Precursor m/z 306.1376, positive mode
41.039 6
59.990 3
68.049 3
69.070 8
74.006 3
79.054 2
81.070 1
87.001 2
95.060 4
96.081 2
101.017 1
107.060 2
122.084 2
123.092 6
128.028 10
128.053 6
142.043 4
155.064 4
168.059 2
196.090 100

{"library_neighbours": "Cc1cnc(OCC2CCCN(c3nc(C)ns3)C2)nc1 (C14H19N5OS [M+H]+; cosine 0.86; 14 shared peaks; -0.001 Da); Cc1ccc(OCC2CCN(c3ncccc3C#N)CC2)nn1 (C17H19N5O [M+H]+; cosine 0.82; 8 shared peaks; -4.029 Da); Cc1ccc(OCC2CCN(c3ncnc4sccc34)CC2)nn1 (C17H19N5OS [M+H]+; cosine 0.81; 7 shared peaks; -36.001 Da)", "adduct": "[M+H]+", "neutral_mass": "305.1310", "candidate_formulas": "C8H22Cl2FN7 (+1.8 ppm), C14H19N5OS (-2.3 ppm), C15H25Cl2NO (-3.3 ppm); 15 CHNOPSFCl formulas within 5 ppm", "formula": "C14H19N5OS", "precursor_ion": "C14H20N5OS+", "fragments": "196.090 C9H14N3S+; 128.028 C4H6N3S+; 123.092 C7H11N2+; 69.070 C5H9+; 41.039 C3H5+", "groups": "piperidine", "smiles": "Cc1ccc(OCC2CCN(c3nc(C)ns3)CC2)nn1", "instrument": "Orbitrap ID-X, MSn scans merged into one pseudo-MS2", "collision_energy": "NCE 15/20/40/60 merged"}
